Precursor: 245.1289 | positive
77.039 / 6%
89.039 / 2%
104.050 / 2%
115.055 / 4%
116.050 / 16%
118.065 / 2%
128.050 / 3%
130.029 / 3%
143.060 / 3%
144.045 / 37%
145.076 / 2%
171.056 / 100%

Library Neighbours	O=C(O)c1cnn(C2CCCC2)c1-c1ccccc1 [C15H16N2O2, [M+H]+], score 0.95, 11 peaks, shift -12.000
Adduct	[M+H]+
Candidate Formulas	C14H16N2O2 (+1.8 ppm), C9H19F3N2S (-2.0 ppm), C11H20ClF3 (+4.3 ppm), C8H18F2N2O4 (-7.5 ppm); 12 CHNOPSFCl formulas within 10 ppm
Formula	C14H16N2O2
Groups	carboxylic acid, benzene ring, pyrazole
Smiles	CC(C)Cn1ncc(C(=O)O)c1-c1ccccc1
Instrument	Bruker timsTOF Pro 2
Collision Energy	40 eV
Ccs	155.0
